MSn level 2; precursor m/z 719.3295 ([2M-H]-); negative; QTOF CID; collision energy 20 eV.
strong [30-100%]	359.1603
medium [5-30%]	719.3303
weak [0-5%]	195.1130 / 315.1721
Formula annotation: C19H24N2O5
The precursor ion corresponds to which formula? C38H47N4O10-
Report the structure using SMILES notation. COc1ccc(CNC(=O)C2CC(=O)N(C3CCCC3)C2)cc1C(=O)O
